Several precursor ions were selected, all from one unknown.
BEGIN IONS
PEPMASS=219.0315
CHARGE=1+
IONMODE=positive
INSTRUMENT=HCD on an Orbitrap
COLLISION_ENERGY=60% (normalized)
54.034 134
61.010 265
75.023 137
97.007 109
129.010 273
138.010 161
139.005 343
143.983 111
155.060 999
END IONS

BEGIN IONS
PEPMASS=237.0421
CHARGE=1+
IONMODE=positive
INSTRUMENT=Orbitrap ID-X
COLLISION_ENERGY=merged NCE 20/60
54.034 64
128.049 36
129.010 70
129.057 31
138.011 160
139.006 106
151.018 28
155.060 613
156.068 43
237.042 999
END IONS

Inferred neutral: 236.0348 from 219.0315 as [M+H-H2O]+; 236.0348 from 237.0421 as [M+H]+
{"formula": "C11H9ClN2O2", "fragments": "from the [M+H-H2O]+ precursor, 155.060 C10H7N2+; 75.023 C6H3+", "smiles": "Cc1cn(-c2ccccc2Cl)nc1C(=O)O"}
